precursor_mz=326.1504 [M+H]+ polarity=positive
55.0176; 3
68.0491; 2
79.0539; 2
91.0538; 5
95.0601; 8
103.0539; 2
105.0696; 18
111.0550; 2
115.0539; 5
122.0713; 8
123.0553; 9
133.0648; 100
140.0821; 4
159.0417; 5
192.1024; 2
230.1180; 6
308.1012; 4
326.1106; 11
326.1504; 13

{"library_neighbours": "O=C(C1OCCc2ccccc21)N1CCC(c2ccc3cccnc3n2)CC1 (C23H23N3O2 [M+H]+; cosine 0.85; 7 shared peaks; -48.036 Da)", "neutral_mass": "325.1426", "candidate_formulas": "C10H21ClFN7O2 (+0.6 ppm), C9H21FN7O3P (+1.1 ppm), C18H19N3O3 (+1.5 ppm), C15H26ClF2NS (-3.5 ppm); 18 CHNOPSFCl formulas within 5 ppm", "formula": "C18H19N3O3", "fragments": "133.0648 C9H9O+; 123.0553 C6H7N2O+; 105.0696 C8H9+", "smiles": "O=C(C1OCCc2ccccc21)N1CCC(Oc2cnccn2)C1", "instrument": "Orbitrap ID-X", "collision_energy": "NCE 20/30/60 merged"}
